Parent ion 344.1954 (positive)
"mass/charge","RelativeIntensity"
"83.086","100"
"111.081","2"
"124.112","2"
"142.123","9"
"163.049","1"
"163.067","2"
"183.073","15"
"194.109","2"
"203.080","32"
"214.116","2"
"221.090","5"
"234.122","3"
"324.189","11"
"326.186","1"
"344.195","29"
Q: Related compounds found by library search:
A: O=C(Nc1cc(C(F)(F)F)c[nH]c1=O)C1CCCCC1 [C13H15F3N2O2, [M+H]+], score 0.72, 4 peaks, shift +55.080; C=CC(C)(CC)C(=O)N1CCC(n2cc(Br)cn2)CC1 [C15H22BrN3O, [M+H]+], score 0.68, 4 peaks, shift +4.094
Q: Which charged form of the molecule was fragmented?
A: [M+H]+
Q: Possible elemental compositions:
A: C16H29ClF3NO (-2.5 ppm), C17H24F3N3O (+2.8 ppm), C13H31Cl2N5O (-7.1 ppm); 37 CHNOPSFCl formulas within 10 ppm
Q: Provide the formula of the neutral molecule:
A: C17H24F3N3O
Q: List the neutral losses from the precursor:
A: FH (hydrogen fluoride) to 324.189
Q: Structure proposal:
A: CN(CC1CCc2nc(C(F)(F)F)cn2C1)C(=O)C1(C)CCCC1
Q: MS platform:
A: Bruker timsTOF Pro 2
Q: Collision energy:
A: 40 eV
Q: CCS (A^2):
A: 177.8
